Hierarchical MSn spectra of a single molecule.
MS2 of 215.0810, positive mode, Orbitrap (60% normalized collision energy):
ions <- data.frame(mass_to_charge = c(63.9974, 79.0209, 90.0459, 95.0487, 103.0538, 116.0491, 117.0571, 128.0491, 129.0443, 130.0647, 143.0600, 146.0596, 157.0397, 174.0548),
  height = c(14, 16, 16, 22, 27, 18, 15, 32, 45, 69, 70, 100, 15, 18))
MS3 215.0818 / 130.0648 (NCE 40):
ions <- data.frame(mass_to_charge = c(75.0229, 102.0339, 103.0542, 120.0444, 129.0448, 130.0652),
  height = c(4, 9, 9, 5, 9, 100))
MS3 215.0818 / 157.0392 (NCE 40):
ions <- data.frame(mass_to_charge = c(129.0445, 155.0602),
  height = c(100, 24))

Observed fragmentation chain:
C12H11N2O2+, minus C3H6O gives C9H5N2O+
1. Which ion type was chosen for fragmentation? [M+H-H2O]+
2. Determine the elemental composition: C12H12N2O3
3. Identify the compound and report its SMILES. O(C)c1ccc(C)cc1-n1ccc(C(=O)O)n1
